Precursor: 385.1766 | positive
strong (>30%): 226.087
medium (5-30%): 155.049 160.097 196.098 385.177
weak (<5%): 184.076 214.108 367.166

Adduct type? [M+H]+
What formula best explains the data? C21H24N2O5
Q: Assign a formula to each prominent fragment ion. 226.087 C14H12NO2+, 196.098 C10H14NO3+, 160.097 C7H14NO3+, 155.049 C11H7O+
Which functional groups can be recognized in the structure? carboxylic acid, amide, benzene ring
What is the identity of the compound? 2-{3-[(naphthalen-2-yl)formamido]-N-(oxan-4-yl)propanamido}acetic acid
Proposed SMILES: C(=O)(NCCC(=O)N(CC(=O)O)C1CCOCC1)c1ccc2ccccc2c1
Which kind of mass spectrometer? Bruker timsTOF Pro 2
Collision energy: 20 eV
CCS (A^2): 198.8
